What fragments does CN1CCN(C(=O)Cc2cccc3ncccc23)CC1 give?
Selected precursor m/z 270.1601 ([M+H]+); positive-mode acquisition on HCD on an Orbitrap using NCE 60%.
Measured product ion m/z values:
+++ (over 30%) | 101.107 [C5H13N2+],142.065 [C10H8N+],143.073 [C10H9N+],170.060 [C11H8NO+]
++ (5 to 30%) | 44.049 [C2H6N+],56.049 [C3H6N+],58.065 [C3H8N+],70.065 [C4H8N+],91.054 [C7H7+],98.084 [C5H10N2+],99.091 [C5H11N2+],115.054,144.081 [C10H10N+]
+ (up to 5%) | 84.068 [C4H8N2+],141.057 [C10H7N+],160.076
